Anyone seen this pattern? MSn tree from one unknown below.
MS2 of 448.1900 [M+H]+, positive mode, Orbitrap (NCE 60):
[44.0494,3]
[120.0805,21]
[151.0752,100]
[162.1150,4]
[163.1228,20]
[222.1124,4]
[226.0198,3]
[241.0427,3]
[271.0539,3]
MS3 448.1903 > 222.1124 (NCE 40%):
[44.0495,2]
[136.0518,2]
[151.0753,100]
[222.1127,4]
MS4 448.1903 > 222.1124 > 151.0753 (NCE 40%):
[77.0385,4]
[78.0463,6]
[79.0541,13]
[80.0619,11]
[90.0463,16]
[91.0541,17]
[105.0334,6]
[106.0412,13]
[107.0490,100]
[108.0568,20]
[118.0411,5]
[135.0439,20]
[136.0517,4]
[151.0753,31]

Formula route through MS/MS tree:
C22H30N3O5S+ -(C10H14N2O2S)-> C12H16NO3+ -(C3H5NO)-> C9H11O2+
Which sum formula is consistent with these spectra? C22H29N3O5S. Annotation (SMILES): C1CN(c2ccccc2)CCN1S(=O)(=O)CCNC(=O)Cc1ccc(OC)c(OC)c1.
